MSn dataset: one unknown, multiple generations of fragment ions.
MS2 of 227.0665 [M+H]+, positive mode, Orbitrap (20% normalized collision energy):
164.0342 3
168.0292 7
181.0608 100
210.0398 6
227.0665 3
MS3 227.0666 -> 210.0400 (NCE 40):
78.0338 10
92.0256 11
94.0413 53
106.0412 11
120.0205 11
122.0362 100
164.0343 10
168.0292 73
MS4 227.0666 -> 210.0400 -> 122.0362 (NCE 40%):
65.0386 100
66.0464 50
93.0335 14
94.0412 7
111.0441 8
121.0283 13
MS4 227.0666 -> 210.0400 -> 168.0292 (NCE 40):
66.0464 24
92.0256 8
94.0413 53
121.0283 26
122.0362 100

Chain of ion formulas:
C9H11N2O5+ -(H3N)-> C9H8NO5+ -(C2H2NO3)-> C7H6O2+
C9H11N2O5+ -(H3N)-> C9H8NO5+ -(C2H2O)-> C7H6NO4+
FORMULA: C9H10N2O5
SMILES: NC(Cc1ccc(O)c([N+](=O)[O-])c1)C(=O)O
NAME: 3-Nitro-L-tyrosine
